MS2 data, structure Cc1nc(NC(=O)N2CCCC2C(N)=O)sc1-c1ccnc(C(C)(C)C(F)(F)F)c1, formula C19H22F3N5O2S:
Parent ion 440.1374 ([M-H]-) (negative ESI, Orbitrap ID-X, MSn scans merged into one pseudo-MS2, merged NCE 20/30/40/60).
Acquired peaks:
x=41.9983 y=21 CNO-, x=65.0143 y=5 C3HN2-, x=113.0717 y=25 C5H9N2O-, x=120.9990 y=5, x=139.0511 y=61 C6H7N2O2-, x=188.0689 y=5 C9H9F3N-, x=232.0406 y=5, x=234.0563 y=10, x=259.0511 y=27, x=273.0672 y=7, x=300.0774 y=93, x=440.1357 y=100 C19H21F3N5O2S-
